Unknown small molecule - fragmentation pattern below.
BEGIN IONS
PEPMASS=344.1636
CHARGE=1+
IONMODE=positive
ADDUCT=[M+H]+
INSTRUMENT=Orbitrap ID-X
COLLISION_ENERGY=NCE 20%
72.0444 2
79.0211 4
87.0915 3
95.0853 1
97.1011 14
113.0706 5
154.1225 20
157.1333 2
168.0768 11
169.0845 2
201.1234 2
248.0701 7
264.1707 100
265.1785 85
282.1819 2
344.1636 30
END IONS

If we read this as [M+H]+, the neutral should be 344.1636 - 1.0073 = 343.1563 Da.
Formula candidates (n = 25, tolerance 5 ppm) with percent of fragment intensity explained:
C15H25N3O4S -0.7 ppm, 100%
C14H23FN5O2P -3.0 ppm, 94%
C10H20F3N7O3 -4.8 ppm, 58%
Peak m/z 79.0211 is consistent with C2H7OS+, a subformula of C15H25N3O4S but not of C14H23FN5O2P.
Formula C15H25N3O4S matches the most product ion signal (-0.7 ppm, 5 rings plus double bonds).
Can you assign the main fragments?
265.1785 C14H23N3O2+, loss of CH3O2S
264.1707 C14H22N3O2+, loss of CH4O2S
168.0768 C7H10N3O2+, loss of C8H16O2S
154.1225 C9H16NO+, loss of C6H10N2O3S
97.1011 C7H13+, loss of C8H13N3O4S
Annotated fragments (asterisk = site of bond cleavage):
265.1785 *C(C)(C)c1nnc(C(=O)N(C)CC2CCCCC2)o1
264.1707 *C(C)(C)c1nnc(C(=O)N(C)CC2CCCCC2)o1
168.0768 *N(C)C(=O)c1nnc(C(*)(C)C)o1
154.1225 *C(=O)N(C)CC1CCCCC1
The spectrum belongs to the C15H25N3O4S compound CN(CC1CCCCC1)C(=O)c1nnc(C(C)(C)S(C)(=O)=O)o1.
